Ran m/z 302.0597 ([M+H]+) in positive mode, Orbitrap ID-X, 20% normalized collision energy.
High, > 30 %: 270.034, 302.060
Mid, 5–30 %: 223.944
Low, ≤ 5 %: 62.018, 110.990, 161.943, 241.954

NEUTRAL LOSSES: CH4O (methanol) to 270.034
FORMULA: C14H11N3O3S
CLASS: Organoheterocyclic compounds / Benzimidazoles
NAME: nocodazole
SMILES: COC(=O)Nc1nc2ccc(C(=O)c3cccs3)cc2[nH]1
